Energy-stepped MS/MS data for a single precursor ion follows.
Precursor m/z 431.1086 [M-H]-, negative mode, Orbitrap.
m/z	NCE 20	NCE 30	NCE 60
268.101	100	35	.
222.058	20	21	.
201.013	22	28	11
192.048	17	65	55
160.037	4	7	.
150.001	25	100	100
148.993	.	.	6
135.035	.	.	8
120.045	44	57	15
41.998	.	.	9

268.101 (C13H18NO3S-) rules the low-energy spectrum, and 150.001 (C7H4NOS-) rules the high-energy one.
What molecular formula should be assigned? C21H24N2O4S2. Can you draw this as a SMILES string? CCOC(=O)c1c(NC(=S)NC(=O)c2ccccc2)sc2c1CC(C(C)C)OC2.
